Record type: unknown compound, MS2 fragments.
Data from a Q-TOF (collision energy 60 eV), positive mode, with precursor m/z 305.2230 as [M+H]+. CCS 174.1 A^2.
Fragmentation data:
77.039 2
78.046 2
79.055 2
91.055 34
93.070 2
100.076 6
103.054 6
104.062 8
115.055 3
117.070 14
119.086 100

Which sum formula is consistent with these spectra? C18H28N2O2. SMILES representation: CCc1ccc(CC(=O)NC(C)CCN2CCOCC2)cc1. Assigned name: 2-(4-ethylphenyl)-N-[4-(morpholin-4-yl)butan-2-yl]acetamide.
